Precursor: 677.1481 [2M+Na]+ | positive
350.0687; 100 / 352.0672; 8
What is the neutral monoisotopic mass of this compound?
327.0790
Determine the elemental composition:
C15H13N5O2S
Which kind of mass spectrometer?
Bruker timsTOF Pro 2
Which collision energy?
20 eV
Collision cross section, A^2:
239.5
